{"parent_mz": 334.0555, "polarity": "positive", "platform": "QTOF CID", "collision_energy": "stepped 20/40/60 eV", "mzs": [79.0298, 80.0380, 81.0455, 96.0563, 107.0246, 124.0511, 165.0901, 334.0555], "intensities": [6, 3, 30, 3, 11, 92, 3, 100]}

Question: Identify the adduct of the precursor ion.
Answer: [M+H]+
Question: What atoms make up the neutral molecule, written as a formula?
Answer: C15H16BrN3O
Question: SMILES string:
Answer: CC(C)(Cc1ccc(Br)cc1)NC(=O)c1ccnnc1
